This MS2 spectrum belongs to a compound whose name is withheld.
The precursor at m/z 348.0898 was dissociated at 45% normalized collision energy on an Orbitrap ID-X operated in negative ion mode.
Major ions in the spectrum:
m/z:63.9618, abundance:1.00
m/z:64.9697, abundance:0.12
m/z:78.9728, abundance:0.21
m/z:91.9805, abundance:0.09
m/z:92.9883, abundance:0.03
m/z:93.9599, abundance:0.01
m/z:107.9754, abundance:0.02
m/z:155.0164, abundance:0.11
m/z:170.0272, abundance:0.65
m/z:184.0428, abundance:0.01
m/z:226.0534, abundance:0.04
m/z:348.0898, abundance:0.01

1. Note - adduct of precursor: [M-H]-
2. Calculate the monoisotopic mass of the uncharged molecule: 349.0984
3. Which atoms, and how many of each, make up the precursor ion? C17H18NO5S-
4. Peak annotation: 170.0272 C7H8NO2S-; 155.0164 C7H7O2S-; 78.9728 HNO2S-; 64.9697 HO2S-; 63.9618 O2S-
5. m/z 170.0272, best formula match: C7H8NO2S-
6. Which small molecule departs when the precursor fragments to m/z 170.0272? C10H10O3
7. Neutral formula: C17H19NO5S
8. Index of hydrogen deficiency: 9
9. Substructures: alcohol; sulfonamide; benzene ring
10. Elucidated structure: CC(O)(CNS(=O)(=O)Cc1ccccc1)c1ccc2c(c1)OCO2
